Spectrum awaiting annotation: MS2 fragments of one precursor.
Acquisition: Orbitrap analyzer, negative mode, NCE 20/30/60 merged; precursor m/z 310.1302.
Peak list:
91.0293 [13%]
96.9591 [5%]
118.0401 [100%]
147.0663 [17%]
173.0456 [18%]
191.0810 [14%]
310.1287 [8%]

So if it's [M-H]-, the molecule itself is 310.1302 + 1.0073 = 311.1375 Da.
Mass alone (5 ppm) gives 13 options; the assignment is C16H17N5O2, error -2.4 ppm, RDBE 11.
Product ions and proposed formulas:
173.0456 C8H5N4O-, loss of C8H11NO
147.0663 C7H7N4-, loss of C9H9NO2
118.0401 C6H4N3-, loss of C10H12N2O2
With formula C16H17N5O2, the structure that explains the spectrum is COc1ccc(CNC(=O)NCc2nnc3ccccn23)cc1.
